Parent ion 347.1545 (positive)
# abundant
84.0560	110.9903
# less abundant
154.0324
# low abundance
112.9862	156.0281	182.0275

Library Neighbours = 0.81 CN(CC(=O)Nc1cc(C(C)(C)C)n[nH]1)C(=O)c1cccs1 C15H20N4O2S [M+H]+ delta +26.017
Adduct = [M+H]+
Formula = C17H22N4O2S
Precursor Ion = C17H23N4O2S+
Groups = amide; thiophene; pyrazole
Smiles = CC(NC(=O)c1cccs1)C(=O)Nc1ccnn1C1CCCCC1
Instrument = Bruker timsTOF Pro 2
Collision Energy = 40 eV
Ccs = 180.8
